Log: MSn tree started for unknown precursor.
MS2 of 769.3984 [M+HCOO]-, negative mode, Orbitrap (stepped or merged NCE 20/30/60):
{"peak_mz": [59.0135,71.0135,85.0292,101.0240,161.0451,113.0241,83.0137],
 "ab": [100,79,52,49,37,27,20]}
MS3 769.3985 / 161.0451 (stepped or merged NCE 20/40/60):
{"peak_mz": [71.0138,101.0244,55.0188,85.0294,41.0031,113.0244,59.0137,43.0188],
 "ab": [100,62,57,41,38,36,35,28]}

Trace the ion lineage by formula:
C39H61O15-, minus C33H52O10 gives C6H9O5-
Q: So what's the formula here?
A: C38H60O13
Q: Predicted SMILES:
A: CC(=O)OC(C)(C)CCC(=O)C(C)(O)C1C(O)CC2(C)C3CC=C4C(CC(O)C(OC5OC(CO)C(O)C(O)C5O)C4(C)C)C3(C)C(=O)CC12C
